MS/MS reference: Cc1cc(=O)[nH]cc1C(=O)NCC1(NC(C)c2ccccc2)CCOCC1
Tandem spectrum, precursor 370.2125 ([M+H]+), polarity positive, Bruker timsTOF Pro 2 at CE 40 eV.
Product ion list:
strong (>30%): 105.070 [C8H9+] 136.040 [C7H6NO2+]
medium (5-30%): 79.055 [C6H7+] 96.081 [C6H10N+] 97.065 [C6H9O+] 103.054 [C8H7+] 114.092 [C6H12NO+] 249.124 [C13H17N2O3+]
CCS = 192.2
